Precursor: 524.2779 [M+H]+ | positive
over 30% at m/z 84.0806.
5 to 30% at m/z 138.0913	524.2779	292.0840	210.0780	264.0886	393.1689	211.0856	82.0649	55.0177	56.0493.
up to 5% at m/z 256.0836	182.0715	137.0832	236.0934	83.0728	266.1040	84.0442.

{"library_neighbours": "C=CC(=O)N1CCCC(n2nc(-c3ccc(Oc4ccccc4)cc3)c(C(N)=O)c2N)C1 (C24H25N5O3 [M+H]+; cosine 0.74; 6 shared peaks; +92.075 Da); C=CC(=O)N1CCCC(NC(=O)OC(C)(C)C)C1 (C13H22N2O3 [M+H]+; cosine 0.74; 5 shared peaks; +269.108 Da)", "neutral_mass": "523.2696", "candidate_formulas": "C17H40F3N9O2S2 (+1.5 ppm), C30H33N7O2 (+2.0 ppm), C24H40F3N3O4S (+2.8 ppm); 106 CHNOPSFCl formulas within 5 ppm", "formula": "C30H33N7O2", "precursor_ion": "C30H34N7O2+", "fragments": "264.0886 C14H10N5O+; 210.0780 C11H8N5+; 138.0913 C8H12NO+; 84.0806 C5H10N+; 82.0649 C5H8N+", "smiles": "c1(-c2cccc(C(=O)Nc3ccc(C(C)C)c(C)c3)c2)nn(C2CCCN(C(=O)C=C)C2)c2ncnc(N)c12", "name": "Discontinued See A191400", "instrument": "Orbitrap ID-X", "collision_energy": "merged NCE 20/45/60"}
